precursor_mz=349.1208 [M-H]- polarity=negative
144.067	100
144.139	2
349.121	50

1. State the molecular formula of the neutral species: C17H19FN2O5
2. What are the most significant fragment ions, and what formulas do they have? 144.067 C6H10NO3-
3. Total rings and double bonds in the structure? 9
4. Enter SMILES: O=C(C1CCN(c2ccc(F)cc2)C1=O)N1CCC(O)(C(=O)O)CC1
5. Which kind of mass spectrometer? Bruker timsTOF Pro 2
6. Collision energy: 20 eV
7. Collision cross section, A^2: 188.9
